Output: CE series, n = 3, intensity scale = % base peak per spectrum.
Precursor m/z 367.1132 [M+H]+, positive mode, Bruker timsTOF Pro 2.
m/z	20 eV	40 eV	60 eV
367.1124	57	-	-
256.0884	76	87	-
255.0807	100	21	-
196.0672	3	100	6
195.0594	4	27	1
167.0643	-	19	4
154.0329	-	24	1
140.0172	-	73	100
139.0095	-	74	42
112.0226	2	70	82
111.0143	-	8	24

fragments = 167.0643 C8H11N2S+
formula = C17H19FN2O4S
smiles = COC(=O)C(C)(C)NC(=O)c1sc(COc2ccc(F)cc2)nc1C
